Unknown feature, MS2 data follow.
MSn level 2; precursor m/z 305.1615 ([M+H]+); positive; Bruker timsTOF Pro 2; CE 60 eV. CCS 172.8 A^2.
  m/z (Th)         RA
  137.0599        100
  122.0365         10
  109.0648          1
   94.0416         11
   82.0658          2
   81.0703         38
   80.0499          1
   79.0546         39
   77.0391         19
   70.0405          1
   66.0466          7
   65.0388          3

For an [M+H]+ ion, the uncharged species has mass 305.1615 - 1.0073 = 304.1542 Da.
Even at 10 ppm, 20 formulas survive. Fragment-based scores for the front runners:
C12H21FN4O4 -1.5 ppm, 100%
C15H20N4O3 +2.2 ppm, 100%
C13H25N2O4P -3.2 ppm, 100%
Coverage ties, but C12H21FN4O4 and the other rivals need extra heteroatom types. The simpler C15H20N4O3 is right (+2.2 ppm; RDBE 8).
Explaining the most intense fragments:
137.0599 C8H9O2+, loss of C7H12N4O
122.0365 C5H4N3O+, loss of C10H17NO2
94.0416 C4H4N3+, loss of C11H17NO3
81.0703 C6H9+, loss of C9H12N4O3
79.0546 C6H7+, loss of C9H14N4O3
77.0391 C6H5+, loss of C9H16N4O3
66.0466 C5H6+, loss of C10H15N4O3
Correct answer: CCc1oc(C(=O)N2CCC(O)(Cn3ccnn3)C2)cc1C with formula C15H20N4O3
